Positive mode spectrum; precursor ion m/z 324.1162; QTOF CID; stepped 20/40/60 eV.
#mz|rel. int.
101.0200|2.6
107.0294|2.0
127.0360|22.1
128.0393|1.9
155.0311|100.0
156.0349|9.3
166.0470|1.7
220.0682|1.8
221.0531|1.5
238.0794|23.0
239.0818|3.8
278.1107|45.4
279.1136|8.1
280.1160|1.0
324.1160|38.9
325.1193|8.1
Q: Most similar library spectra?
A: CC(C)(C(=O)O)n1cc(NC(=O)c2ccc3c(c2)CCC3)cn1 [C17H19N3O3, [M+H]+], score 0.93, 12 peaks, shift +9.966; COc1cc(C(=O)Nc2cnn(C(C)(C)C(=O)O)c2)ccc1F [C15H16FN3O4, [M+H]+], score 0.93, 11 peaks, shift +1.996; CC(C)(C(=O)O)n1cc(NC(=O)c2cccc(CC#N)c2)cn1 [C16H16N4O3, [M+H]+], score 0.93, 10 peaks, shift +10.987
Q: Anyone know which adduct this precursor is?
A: [M+H]+
Q: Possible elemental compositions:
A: C15H15F2N3O3 (+2.4 ppm), C10H21F3NO5P (-6.3 ppm), C10H18FN5O4S (+8.0 ppm); 55 CHNOPSFCl formulas within 10 ppm
Q: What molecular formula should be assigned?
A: C15H15F2N3O3
Q: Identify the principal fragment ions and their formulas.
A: 278.1107 C14H14F2N3O+, 238.0794 C11H10F2N3O+, 155.0311 C8H5F2O+, 127.0360 C7H5F2+
Q: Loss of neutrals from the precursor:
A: CH2O2 (formic acid (or H2O + CO)) to 278.1107
Q: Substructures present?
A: carboxylic acid; amide; benzene ring; pyrazole; aryl fluoride
Q: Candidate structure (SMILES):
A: Cc1cc(F)c(C(=O)Nc2cnn(C(C)(C)C(=O)O)c2)cc1F
